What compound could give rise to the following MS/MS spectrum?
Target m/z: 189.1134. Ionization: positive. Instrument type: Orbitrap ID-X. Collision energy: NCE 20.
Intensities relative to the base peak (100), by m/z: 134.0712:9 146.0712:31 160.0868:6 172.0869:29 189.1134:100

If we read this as [M+H]+, the neutral should be 189.1134 - 1.0073 = 188.1061 Da.
Formula: C10H12N4 | error -0.4 ppm | RDBE 7 | only hit within 5 ppm
Here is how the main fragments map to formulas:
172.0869 C10H10N3+, loss of ammonia (H3N)
160.0868 C9H10N3+, loss of CH3N
146.0712 C8H8N3+, loss of C2H5N
134.0712 C7H8N3+, loss of C3H5N
Fragment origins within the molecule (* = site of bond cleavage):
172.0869 *C1CN(c2nc3ccccc3[nH]2)C1
160.0868 *CN(C*)c1nc2ccccc2[nH]1
134.0712 *N(*)c1nc2ccccc2[nH]1
In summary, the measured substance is NC1CN(c2nc3ccccc3[nH]2)C1, of composition C10H12N4.
